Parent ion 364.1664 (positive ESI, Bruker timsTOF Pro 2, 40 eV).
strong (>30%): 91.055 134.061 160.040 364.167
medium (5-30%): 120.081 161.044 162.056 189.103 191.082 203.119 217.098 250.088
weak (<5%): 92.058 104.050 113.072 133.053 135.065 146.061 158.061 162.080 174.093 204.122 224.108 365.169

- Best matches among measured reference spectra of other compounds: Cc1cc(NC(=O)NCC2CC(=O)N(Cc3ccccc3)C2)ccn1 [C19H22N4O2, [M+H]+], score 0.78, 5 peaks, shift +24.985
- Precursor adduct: [M+H]+
- Assigned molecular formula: C21H21N3O3
- Tentative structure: Cc1ccc2oc(C(=O)N(C)C3CCN(Cc4ccccc4)C3=O)cc2n1
